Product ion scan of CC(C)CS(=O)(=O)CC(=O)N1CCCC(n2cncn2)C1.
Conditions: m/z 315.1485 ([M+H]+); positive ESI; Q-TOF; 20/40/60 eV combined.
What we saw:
Dominant (30-100%) at m/z 84.0811 [C5H10N+], 246.1172 [C11H20NO3S+], 315.1494 [C13H23N4O3S+].
Intermediate (5-30%) at m/z 125.0840, 192.0701 [C7H14NO3S+].
Minor (0-5%) at m/z 82.0654 [C5H8N+], 83.0730 [C5H9N+], 126.0914 [C7H12NO+], 180.0698 [C6H14NO3S+].
Collision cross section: 168.2
